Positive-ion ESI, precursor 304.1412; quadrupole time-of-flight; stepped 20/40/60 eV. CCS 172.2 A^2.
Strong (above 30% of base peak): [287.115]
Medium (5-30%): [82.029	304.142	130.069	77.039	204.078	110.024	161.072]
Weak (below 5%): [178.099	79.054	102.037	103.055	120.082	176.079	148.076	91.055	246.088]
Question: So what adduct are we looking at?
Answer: [M+H]+
Question: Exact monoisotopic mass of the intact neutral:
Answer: 303.1331
Question: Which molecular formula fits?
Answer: C14H17N5O3
Question: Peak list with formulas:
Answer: 287.115 C14H15N4O3+; 204.078 C10H10N3O2+; 82.029 C4H4NO+
Question: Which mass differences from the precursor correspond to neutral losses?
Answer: H3N (ammonia) to 287.115
Question: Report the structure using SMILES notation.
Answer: n1oc(C(=O)N2CCCC(c3cc(C(N)=O)[nH]n3)C2)cc1C
Question: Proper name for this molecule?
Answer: 3-[1-(3-methyl-1,2-oxazole-5-carbonyl)piperidin-3-yl]-1H-pyrazole-5-carboxamide
